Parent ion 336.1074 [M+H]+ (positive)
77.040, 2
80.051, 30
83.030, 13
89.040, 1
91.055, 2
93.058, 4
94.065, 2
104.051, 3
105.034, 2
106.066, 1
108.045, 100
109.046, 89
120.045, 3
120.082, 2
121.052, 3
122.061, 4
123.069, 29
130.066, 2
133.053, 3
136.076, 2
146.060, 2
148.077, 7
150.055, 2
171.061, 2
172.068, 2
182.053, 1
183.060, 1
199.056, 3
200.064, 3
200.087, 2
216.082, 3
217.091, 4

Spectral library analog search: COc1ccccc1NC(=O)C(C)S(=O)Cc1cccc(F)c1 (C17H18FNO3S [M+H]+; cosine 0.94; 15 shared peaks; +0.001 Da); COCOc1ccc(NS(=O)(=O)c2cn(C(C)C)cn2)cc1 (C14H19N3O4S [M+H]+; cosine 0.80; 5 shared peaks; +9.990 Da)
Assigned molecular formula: C17H18FNO3S
Fragment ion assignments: 109.046 C7H6F+
Diagnostic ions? 109.046 = fluorobenzyl
Functional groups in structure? amide, methoxy, benzene ring, aryl fluoride
Structure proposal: COc1ccccc1NC(=O)C(C)S(=O)Cc1ccccc1F
Compound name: 2-[(2-fluorophenyl)methanesulfinyl]-N-(2-methoxyphenyl)propanamide
Instrument: Bruker timsTOF Pro 2
CE: 60 eV
Collision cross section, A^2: 170.0
